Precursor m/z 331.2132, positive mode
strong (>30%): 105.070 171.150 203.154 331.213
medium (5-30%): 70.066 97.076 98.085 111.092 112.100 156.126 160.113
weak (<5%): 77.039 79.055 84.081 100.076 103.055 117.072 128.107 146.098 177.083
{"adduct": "[M+H]+", "neutral_mass": "330.2056", "formula": "C18H26N4O2", "fragments": "203.154 C13H19N2+, 171.150 C9H19N2O+, 160.113 C11H14N+, 156.126 C8H16N2O+, 112.100 C6H12N2+, 111.092 C6H11N2+, 105.070 C8H9+, 70.066 C4H8N+", "smiles": "O=C1CN(C(=O)CN2CCN(CCc3ccccc3)CC2)CCN1", "instrument": "Bruker timsTOF Pro 2", "collision_energy": "20/40/60 eV combined", "ccs": "177.4"}
